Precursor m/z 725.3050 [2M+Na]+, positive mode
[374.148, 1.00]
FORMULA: C20H21N3O3
FRAGMENTS: 374.148 C20H21N3NaO3+
INSTRUMENT: Bruker timsTOF Pro 2
COLLISION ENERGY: 40 eV
CCS: 236.7
